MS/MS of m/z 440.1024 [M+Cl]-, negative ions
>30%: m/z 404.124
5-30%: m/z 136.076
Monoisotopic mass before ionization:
405.1325
What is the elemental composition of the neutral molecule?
C22H19N3O5
What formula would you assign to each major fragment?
404.124 C22H18N3O5-; 136.076 C8H10NO-
Which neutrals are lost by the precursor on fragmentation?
ClH (hydrogen chloride) to 404.124
What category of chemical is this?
Anilides
Top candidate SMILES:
O=C(Nc1ccccc1C(=O)Nc1ccc(CCO)cc1)c1ccc([N+](=O)[O-])cc1
Instrument:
Orbitrap ID-X
Which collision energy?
NCE 15/20/60 merged
